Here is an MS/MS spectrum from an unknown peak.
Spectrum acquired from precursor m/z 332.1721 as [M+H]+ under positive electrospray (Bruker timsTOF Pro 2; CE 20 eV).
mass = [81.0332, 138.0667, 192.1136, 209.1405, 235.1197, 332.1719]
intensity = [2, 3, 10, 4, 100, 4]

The [M+H]+ assignment implies a neutral mass of 332.1721 - 1.0073 = 331.1648 Da.
Elemental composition C16H21N5O3 (+1.2 ppm, RDBE 9), picked from 36 formulas within 10 ppm.
With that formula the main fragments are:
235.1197 C11H15N4O2+, loss of C5H7NO
209.1405 C10H17N4O+, loss of C6H5NO2
192.1136 C10H14N3O+, loss of C6H8N2O2
138.0667 C6H8N3O+, loss of C10H14N2O2
Observed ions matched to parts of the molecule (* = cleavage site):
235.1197 *C(=O)NC1CCN(c2nccn(C)c2=O)CC1
209.1405 *NC1CCN(c2nccn(C)c2=O)CC1
192.1136 *C1CCN(c2nccn(C)c2=O)CC1
This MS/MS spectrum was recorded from Cn1ccnc(N2CCC(NC(=O)NCc3ccoc3)CC2)c1=O, which has the formula C16H21N5O3.
